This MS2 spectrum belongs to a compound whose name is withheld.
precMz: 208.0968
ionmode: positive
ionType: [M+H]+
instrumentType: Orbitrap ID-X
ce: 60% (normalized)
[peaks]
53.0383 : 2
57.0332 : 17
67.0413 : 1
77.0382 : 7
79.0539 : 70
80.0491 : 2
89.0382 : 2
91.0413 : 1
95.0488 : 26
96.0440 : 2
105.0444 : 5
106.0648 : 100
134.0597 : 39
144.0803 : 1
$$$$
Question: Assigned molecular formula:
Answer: C11H13NO3
Question: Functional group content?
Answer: carboxylic acid, amide, benzene ring
Question: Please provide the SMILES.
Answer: CCC(=O)Nc1ccc(C)cc1C(=O)O
